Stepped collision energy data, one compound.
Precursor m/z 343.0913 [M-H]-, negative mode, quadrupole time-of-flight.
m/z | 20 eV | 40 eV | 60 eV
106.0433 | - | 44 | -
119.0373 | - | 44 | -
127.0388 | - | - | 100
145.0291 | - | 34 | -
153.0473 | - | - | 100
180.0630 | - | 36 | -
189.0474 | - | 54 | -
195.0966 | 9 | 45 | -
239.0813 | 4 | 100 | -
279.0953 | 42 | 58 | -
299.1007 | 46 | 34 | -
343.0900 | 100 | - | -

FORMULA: C15H15F3N2O4
SMILES: O=C(O)c1ccc(C(=O)NC2CCCN(CC(F)(F)F)C2=O)cc1
